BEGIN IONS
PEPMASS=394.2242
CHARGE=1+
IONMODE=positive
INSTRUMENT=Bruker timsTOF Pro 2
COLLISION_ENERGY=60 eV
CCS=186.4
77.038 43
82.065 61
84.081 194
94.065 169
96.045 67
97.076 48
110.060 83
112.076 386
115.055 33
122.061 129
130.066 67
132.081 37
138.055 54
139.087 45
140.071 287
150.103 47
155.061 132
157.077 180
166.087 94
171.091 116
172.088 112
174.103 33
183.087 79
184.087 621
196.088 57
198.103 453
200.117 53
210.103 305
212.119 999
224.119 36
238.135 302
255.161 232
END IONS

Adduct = [M+H]+
Diagnostic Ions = 84.081 = tetrahydropyridinium (piperidine type)
Formula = C22H27N5O2
Rdbe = 12
Groups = amide, lactam, aniline nitrogen, benzene ring
Smiles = CN1CCC(C(=O)N2CCCN(c3ccc(-c4ccccc4)nn3)CC2)CC1=O
